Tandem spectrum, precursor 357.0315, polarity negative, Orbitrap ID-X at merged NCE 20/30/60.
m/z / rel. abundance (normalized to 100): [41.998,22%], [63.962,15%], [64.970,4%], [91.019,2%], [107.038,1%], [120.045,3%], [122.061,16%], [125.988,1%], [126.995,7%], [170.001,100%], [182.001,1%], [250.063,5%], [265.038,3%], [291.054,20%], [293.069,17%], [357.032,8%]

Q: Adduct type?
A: [M-H]-
Q: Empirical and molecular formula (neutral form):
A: C14H15ClN2O5S
Q: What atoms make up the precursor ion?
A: C14H14ClN2O5S-
Q: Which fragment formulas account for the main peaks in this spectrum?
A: 293.069 C14H14ClN2O3-; 291.054 C14H12ClN2O3-; 170.001 C7H5ClNO2-; 122.061 C7H8NO-; 41.998 CNO-
Q: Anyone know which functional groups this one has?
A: amide, sulfone, phenol, benzene ring, aryl chloride
Q: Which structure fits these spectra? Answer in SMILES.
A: NC(=O)C1CCS(=O)(=O)C12CN(C(=O)c1ccc(Cl)c(O)c1)C2
